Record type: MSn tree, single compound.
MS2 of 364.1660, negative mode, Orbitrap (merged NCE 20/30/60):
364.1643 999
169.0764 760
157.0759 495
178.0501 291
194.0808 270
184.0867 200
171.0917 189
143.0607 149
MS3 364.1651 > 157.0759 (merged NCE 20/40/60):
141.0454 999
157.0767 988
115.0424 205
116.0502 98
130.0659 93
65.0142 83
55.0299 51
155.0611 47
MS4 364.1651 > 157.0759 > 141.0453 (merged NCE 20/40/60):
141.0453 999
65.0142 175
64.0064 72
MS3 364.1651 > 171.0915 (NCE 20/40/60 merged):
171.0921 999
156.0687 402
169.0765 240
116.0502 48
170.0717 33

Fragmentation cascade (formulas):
C21H22N3O3- -(C11H13NO3)-> C10H9N2- -(CH4)-> C9H5N2-
C21H22N3O3- -(C10H11NO3)-> C11H11N2-
Adduct: [M-H]-
Formula: C21H23N3O3
Smiles: COC(=O)c1cc(CNC(C)c2ncc(-c3ccccc3)[nH]2)ccc1OC
